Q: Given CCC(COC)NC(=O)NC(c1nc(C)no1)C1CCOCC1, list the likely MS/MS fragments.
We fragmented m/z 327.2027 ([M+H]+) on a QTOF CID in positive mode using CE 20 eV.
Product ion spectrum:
High, >30% at m/z 114.0918 [C6H12NO+]; 198.1252 [C9H16N3O2+].
Mid, 5-30% at m/z 104.1057 [C5H14NO+].
Low, <5% at m/z 327.1996 [C15H27N4O4+].
